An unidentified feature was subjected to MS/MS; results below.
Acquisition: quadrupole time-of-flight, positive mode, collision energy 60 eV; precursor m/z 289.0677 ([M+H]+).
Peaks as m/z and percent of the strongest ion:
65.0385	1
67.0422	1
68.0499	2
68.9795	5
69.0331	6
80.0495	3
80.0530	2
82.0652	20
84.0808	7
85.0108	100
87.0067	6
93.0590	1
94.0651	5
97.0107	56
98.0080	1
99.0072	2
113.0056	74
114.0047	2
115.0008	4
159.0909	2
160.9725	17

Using [M+H]+, the arithmetic 289.0677 - 1.0073 gives 288.0604 Da for M.
Filtering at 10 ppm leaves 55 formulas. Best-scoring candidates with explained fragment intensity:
C9H10F2N6OS -0.2 ppm, 100%
C11H16N2O3S2 +0.7 ppm, 100%
C6H11F3N6O2S -4.2 ppm, 100%
Rather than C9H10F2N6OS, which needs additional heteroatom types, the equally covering C11H16N2O3S2 is selected (+0.7 ppm, RDBE 5).
Subformula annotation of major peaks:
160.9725 C5H5O2S2+, loss of C6H12N2O
97.0107 C5H5S+, loss of C6H12N2O3S
85.0108 C4H5S+, loss of C7H12N2O3S
84.0808 C5H10N+, loss of C6H7NO3S2; tetrahydropyridinium (piperidine type)
82.0652 C5H8N+, loss of C6H9NO3S2
Best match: c1(C)ccc(S(=O)(=O)N2CCC(C(N)=O)CC2)s1 [C11H16N2O3S2]
